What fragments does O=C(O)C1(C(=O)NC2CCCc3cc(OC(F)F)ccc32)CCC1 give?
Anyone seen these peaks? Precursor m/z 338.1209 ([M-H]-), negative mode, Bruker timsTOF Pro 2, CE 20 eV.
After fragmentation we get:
s [> 30 %]:
251.126 294.131 [C16H18F2NO2-]
m [5–30 %]:
98.061 [C5H8NO-] 338.121 [C17H18F2NO4-]
w [≤ 5 %]:
195.063 [C11H9F2O-]
